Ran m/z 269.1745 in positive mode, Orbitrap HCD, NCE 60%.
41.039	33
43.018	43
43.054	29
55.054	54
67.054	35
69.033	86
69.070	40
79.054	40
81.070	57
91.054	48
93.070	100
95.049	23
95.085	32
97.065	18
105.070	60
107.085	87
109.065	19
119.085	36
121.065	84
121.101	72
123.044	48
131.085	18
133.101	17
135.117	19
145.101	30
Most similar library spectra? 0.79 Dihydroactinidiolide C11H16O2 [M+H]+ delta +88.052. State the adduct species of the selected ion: [M+H]+. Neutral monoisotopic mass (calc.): 268.1675. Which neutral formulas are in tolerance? C15H24O4 (-0.9 ppm), C10H25ClN4O2 (+2.3 ppm), C9H25N4O3P (+3.0 ppm), C8H21FN6O3 (+4.9 ppm); 7 CHNOPSFCl formulas within 5 ppm. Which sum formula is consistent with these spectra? C15H24O4. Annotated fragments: 107.085 C8H11+; 93.070 C7H9+; 69.033 C4H5O+. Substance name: Acoric acid. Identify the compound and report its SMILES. CC(C)C(=O)C1(C(C)CC(=O)O)CCC(C)C(=O)C1. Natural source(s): Solanum lycopersicum.
